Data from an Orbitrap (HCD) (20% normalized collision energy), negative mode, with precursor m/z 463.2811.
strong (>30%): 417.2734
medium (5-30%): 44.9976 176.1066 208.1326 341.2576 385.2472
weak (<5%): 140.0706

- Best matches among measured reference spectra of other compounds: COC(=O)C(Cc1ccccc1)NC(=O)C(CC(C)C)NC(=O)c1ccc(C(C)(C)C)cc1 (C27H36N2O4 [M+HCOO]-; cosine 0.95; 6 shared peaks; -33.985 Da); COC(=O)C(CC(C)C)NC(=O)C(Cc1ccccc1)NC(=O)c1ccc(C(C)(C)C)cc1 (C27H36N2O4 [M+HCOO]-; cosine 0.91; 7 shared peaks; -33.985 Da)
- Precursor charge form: [M+HCOO]-
- what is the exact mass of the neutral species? 418.2832
- Formula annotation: C24H38N2O4
- Label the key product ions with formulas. 44.9976 CHO2-
- Enter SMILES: COC(=O)C(CC(C)C)NC(=O)C(CC(C)C)NC(=O)c1ccc(C(C)(C)C)cc1
- State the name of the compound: methyl N-((4-tert-butylphenyl)carbonyl)leucylleucinate
